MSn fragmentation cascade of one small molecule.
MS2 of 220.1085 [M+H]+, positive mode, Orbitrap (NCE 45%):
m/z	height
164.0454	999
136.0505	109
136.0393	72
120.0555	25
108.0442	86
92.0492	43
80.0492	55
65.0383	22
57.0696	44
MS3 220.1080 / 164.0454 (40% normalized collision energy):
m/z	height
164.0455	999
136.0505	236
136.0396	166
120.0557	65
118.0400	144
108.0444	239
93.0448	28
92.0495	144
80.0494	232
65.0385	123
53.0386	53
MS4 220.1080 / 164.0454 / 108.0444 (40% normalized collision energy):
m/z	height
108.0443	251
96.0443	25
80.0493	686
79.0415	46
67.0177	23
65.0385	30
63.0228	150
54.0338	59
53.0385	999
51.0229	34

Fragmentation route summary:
C11H14N3O2+, minus C4H8 gives C7H6N3O2+, minus CN2O gives C6H6NO+
- Chemical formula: C11H13N3O2
- Annotation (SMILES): CC(C)Cn1ncc2cc(C(=O)O)cnc21
- Identify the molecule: 1-(2-methylpropyl)-1H-pyrazolo[3,4-b]pyridine-5-carboxylic acid
